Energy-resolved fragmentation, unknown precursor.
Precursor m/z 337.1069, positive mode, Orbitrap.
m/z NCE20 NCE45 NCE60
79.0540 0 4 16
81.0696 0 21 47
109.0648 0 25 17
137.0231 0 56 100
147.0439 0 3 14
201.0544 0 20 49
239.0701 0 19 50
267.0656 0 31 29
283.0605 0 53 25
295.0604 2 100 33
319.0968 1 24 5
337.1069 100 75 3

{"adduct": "[M+H]+", "formula": "C20H16O5", "np_class": "Shikimates and Phenylpropanoids > Isoflavonoids > Isoflavones", "name": "Glabrone", "smiles": "CC1(C)C=Cc2c(ccc(-c3coc4cc(O)ccc4c3=O)c2O)O1"}
